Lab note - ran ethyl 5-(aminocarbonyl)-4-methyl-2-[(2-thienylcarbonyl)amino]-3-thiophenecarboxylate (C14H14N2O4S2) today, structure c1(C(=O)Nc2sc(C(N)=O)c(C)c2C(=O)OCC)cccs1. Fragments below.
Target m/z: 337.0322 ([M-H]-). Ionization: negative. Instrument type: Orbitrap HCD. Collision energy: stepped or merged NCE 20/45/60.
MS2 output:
| m/z | rel. int. | ion |
|---|---|---|
| 41.9980 | 24 | CNO- |
| 56.9798 | 2 |  |
| 70.9954 | 8 |  |
| 82.9954 | 43 | C4H3S- |
| 138.0012 | 4 | C6H4NOS- |
| 150.0552 | 2 |  |
| 181.0068 | 2 | C7H5N2O2S- |
| 210.0222 | 3 | C9H8NO3S- |
| 222.0044 | 2 | C10H8NOS2- |
| 247.9834 | 2 | C11H6NO2S2- |
| 265.0104 | 6 | C11H9N2O2S2- |
| 337.0321 | 100 | C14H13N2O4S2- |
